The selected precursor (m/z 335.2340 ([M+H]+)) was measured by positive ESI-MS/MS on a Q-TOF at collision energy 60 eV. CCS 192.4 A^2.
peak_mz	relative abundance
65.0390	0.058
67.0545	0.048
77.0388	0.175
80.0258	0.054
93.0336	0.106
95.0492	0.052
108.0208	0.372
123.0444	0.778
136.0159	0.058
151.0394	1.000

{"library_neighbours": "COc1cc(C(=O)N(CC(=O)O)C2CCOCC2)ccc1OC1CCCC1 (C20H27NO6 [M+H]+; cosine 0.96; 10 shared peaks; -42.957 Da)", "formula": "C19H30N2O3", "smiles": "COc1cc(C(=O)N2CCCC(C(C)N)C2)ccc1OCC(C)C"}
